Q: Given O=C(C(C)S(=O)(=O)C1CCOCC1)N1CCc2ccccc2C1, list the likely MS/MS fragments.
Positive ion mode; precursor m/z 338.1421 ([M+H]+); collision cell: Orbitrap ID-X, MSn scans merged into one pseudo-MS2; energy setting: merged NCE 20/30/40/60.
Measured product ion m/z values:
dominant [30-100%]	190.1226 [C12H16NO+] / 189.1148 [C12H15NO+] / 117.0698 [C9H9+]
intermediate [5-30%]	338.1420 [C17H24NO4S+] / 160.0757 [C10H10NO+] / 145.1011 / 132.0807 [C9H10N+] / 119.0855 [C9H11+] / 115.0542 [C9H7+] / 105.0698 [C8H9+] / 91.0542 [C7H7+] / 86.0600 [C4H8NO+]
